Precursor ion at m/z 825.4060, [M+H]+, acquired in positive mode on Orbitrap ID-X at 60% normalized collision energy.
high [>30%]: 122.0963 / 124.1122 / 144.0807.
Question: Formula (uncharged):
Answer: C46H56N4O10
Question: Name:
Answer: vincristine
Question: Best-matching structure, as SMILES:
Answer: CCC1(O)CC2CN(CCc3c([nH]c4ccccc34)C(C(=O)OC)(c3cc4c(cc3OC)N(C=O)C3C(O)(C(=O)OC)C(OC(C)=O)C5(CC)C=CCN6CCC43C65)C2)C1
Question: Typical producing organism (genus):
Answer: Catharanthus
